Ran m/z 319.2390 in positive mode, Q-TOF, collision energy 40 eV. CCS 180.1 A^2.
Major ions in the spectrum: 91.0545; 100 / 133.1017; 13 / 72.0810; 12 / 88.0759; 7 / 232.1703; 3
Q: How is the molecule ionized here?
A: [M+H]+
Q: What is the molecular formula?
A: C19H30N2O2
Q: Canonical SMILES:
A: CCCC(C(=O)NCC(C)(C)N1CCOCC1)c1ccccc1
